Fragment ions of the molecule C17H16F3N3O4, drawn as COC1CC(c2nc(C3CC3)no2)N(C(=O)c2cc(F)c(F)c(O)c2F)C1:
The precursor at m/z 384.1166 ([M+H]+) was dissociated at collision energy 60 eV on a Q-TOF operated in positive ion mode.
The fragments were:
<mass_to_charge>175.0008 147.0059 119.0109 68.0493</mass_to_charge>
<RelativeIntensity>1000 367 446 26</RelativeIntensity>
<label>"C7H2F3O2+" "C6H2F3O+" "C5H2F3+" "C4H6N+"</label>
CCS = 184.8
